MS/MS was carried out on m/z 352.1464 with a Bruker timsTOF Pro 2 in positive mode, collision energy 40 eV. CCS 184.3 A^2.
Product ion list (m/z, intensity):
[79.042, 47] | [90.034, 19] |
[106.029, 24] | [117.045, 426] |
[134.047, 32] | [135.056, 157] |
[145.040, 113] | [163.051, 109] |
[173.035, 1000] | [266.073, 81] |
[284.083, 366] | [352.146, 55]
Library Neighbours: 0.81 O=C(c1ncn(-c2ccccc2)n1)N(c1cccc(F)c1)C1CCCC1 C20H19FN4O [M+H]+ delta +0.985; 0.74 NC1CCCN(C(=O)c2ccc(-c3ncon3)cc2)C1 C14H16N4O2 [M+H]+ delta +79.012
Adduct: [M+H]+
Neutral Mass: 351.1383
Formula: C20H18FN3O2
Fragments: 284.083 C15H11FN3O2+; 266.073 C15H9FN3O+; 173.035 C9H5N2O2+; 117.045 C7H5N2+; 79.042 C5H5N+
Smiles: O=C(c1coc(-c2cccnc2)n1)N(c1ccc(F)cc1)C1CCCC1
